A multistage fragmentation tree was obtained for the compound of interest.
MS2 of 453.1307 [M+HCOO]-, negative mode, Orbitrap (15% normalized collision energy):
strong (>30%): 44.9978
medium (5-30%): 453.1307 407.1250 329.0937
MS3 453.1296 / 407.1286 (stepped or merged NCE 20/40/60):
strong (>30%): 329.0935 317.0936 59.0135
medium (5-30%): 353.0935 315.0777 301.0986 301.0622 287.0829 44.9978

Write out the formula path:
C22H26ClO8-, minus CH2O2 gives C21H24ClO6-
Q: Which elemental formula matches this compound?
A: C21H25ClO6
Q: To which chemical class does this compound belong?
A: Organooxygen compounds / Carbohydrates and carbohydrate conjugates
Q: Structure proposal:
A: C1(O)C(CO)OC(c2ccc(Cl)c(Cc3ccc(OCC)cc3)c2)C(O)C1O
Q: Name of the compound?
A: Dapagliflozin
